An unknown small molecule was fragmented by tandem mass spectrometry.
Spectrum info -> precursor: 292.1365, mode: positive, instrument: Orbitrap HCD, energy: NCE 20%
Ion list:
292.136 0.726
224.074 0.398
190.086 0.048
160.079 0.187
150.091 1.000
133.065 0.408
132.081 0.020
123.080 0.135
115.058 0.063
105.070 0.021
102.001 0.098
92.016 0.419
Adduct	[M+H-H2O]+
Formula	C16H23NO3S
Smiles	O=C(CSC1CCCC1)NCC1(O)CCCc2occc21
